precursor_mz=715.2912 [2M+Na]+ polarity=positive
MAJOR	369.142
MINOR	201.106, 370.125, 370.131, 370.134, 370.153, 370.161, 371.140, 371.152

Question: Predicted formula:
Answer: C16H21F3N2O3
Question: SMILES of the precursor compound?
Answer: N1(C)CC(OC)CC1C(=O)NCCOc1cccc(C(F)(F)F)c1
Question: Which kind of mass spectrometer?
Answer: Bruker timsTOF Pro 2
Question: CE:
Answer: stepped 20/40/60 eV
Question: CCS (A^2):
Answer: 252.8
